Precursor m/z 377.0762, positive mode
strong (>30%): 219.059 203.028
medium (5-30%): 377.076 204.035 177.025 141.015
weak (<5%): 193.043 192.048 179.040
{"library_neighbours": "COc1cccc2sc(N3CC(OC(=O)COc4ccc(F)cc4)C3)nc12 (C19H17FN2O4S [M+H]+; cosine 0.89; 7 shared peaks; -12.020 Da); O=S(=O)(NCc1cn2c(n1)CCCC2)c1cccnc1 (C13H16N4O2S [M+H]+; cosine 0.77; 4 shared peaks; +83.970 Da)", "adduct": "[M+H]+", "candidate_formulas": "C17H16ClF3O4 (0.0 ppm), C18H14F2N2O3S (-1.1 ppm), C12H17Cl2F3N4O2 (+2.3 ppm), C13H17N2O9P (+4.7 ppm); 89 CHNOPSFCl formulas within 5 ppm", "formula": "C18H14F2N2O3S", "groups": "ester; methoxy; benzene ring; thiazole; aryl fluoride", "smiles": "c1ccc(F)c(C(=O)OC2CN(c3nc4c(OC)cccc4s3)C2)c1F", "instrument": "Orbitrap ID-X", "collision_energy": "merged NCE 20/30/60"}
